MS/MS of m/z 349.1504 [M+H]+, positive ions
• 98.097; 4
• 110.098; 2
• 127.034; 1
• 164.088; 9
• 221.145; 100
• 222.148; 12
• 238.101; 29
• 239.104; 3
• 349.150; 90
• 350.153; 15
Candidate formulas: C12H25FO10 (-0.1 ppm), C17H21FN4OS (+3.2 ppm), C19H19F3N2O (-5.2 ppm); 68 CHNOPSFCl formulas within 10 ppm. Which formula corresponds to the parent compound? C17H21FN4OS. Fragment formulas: 238.101 C11H16N3OS+, 221.145 C13H18FN2+, 164.088 C10H11FN+, 98.097 C6H12N+. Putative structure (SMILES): CC(C(=O)Nc1nccs1)N1CCC(Nc2ccc(F)cc2)CC1. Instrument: Bruker timsTOF Pro 2. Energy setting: 20 eV. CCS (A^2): 186.5.
